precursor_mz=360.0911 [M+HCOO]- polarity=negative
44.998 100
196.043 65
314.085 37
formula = C17H17NO3S
fragments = 314.085 C17H16NO3S-; 196.043 C9H10NO2S-
smiles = CC(O)(CNC(=O)Cc1ccsc1)c1cc2ccccc2o1
instrument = Orbitrap ID-X
collision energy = 20% (normalized)
